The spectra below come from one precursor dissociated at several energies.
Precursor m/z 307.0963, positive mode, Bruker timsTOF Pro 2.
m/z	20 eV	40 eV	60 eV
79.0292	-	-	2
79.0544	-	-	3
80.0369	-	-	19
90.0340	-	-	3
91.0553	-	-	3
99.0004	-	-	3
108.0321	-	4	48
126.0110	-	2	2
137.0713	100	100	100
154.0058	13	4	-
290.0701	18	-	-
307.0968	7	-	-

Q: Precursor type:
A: [M+H]+
Q: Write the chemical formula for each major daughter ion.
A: 290.0701 C14H13ClN3O2+; 154.0058 C7H5ClNO+; 137.0713 C7H9N2O+; 80.0369 C4H4N2+
Q: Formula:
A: C14H15ClN4O2
Q: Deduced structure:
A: CCCc1cc(C(=O)Nc2ccc(Cl)c(C(N)=O)c2)[nH]n1
